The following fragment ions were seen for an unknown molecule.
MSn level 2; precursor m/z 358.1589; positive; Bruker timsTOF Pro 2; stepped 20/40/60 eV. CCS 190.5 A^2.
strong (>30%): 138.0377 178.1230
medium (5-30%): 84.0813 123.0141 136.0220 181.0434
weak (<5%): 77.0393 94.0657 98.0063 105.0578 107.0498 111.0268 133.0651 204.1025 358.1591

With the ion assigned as [M+H]+, the free molecule has mass 358.1589 - 1.0073 = 357.1516.
Got 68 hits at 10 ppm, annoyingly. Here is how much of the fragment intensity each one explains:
C19H23N3O2S +1.5 ppm, 99%
C16H24FN3O3S -1.7 ppm, 99%
C12H20FN9OS +5.8 ppm, 99%
Rather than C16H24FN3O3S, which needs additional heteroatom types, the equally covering C19H23N3O2S is selected (+1.5 ppm, RDBE 10).
Fragment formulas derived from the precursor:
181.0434 C8H9N2OS+, loss of C11H15NO
178.1230 C11H16NO+, loss of C8H8N2OS
138.0377 C7H8NS+, loss of C12H16N2O2
136.0220 C7H6NS+, loss of C12H18N2O2
123.0141 C6H5NS+, loss of C13H19N2O2
98.0063 C4H4NS+, loss of C15H20N2O2
84.0813 C5H10N+, loss of C14H14N2O2S; tetrahydropyridinium (piperidine type)
Product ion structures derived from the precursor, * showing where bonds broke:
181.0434 *C(=O)NC(c1nccs1)C1CC1
178.1230 *N1CCC(Oc2ccccc2)CC1
138.0377 *C(c1nccs1)C1CC1
136.0220 *C(c1nccs1)C1CC1
What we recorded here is N-[cyclopropyl(1,3-thiazol-2-yl)methyl]-4-phenoxypiperidine-1-carboxamide, with formula C19H23N3O2S and SMILES O=C(NC(c1nccs1)C1CC1)N1CCC(Oc2ccccc2)CC1.
